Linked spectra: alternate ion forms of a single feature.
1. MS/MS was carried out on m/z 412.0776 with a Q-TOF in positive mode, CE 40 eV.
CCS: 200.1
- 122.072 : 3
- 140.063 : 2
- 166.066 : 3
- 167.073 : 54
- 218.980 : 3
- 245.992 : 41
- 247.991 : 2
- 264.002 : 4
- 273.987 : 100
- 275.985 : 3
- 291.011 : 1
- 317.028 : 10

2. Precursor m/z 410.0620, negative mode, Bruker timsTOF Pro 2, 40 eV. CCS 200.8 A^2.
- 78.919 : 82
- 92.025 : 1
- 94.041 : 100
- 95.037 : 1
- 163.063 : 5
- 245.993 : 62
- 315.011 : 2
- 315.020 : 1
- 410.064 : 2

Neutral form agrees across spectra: 411.0703 from 412.0776 as [M+H]+, 411.0693 from 410.0620 as [M-H]-.
FORMULA: C19H18BrN5O
FRAGMENTS: from the [M+H]+ precursor, 317.028 C15H14BrN2O+, 273.987 C13H9BrNO+, 245.992 C12H9BrN+, 167.073 C12H9N+, 166.066 C12H8N+
SMILES: Cc1nc(-c2cccc(Br)c2)ccc1C(=O)NCCNc1ncccn1
